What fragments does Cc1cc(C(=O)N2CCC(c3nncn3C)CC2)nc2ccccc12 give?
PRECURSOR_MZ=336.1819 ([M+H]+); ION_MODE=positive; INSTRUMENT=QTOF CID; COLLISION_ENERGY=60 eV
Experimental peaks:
strong [>30%]: m/z 115.055 142.066
medium [5-30%]: m/z 116.050 140.050
weak [<5%]: m/z 89.039
CCS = 177.0
